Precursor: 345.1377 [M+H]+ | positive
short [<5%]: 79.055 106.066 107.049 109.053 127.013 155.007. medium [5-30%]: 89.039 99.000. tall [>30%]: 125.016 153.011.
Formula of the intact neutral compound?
C19H21ClN2O2
Detected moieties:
amide; benzene ring; aryl chloride
Elucidated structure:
Cc1ccc(NC(=O)C(C)C)cc1NC(=O)c1cccc(C)c1Cl
Instrument:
Bruker timsTOF Pro 2
CE:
60 eV
